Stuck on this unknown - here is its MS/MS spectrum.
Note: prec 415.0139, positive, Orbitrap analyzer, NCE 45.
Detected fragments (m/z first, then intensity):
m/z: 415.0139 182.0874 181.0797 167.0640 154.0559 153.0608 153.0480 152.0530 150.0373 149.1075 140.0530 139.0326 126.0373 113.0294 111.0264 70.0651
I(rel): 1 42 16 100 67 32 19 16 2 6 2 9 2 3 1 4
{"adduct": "[M+H]+", "formula": "C16H19BrN2O2S2", "smiles": "Cc1ccc(Br)c(S(=O)(=O)N(C)C2CCCc3nc(C)sc32)c1"}
